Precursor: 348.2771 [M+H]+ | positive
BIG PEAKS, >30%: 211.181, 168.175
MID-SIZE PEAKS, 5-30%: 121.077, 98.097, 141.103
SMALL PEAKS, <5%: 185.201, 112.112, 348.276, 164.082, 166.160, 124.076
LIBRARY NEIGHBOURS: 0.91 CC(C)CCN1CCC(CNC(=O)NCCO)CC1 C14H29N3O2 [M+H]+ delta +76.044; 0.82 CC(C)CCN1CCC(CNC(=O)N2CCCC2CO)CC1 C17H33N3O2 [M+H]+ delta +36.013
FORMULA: C19H33N5O
SMILES: n1cc2c([nH]1)CC(NC(=O)NCC1CCN(CCC(C)C)CC1)CC2
INSTRUMENT: Bruker timsTOF Pro 2
COLLISION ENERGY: 40 eV
CCS: 263.9
